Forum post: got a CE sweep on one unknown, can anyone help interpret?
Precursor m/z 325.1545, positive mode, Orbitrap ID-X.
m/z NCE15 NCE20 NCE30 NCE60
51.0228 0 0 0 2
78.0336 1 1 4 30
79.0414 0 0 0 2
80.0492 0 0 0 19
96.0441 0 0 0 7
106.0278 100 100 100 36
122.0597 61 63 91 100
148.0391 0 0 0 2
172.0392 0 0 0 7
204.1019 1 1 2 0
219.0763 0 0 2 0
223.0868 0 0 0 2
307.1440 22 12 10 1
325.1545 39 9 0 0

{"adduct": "[M+H]+", "fragments": "307.1440 C19H19N2O2+, 122.0597 C7H8NO+, 80.0492 C5H6N+, 78.0336 C5H4N+", "formula": "C19H20N2O3", "smiles": "CCCCN1C(=O)C(O)(CC(=O)c2cccnc2)c2ccccc21"}
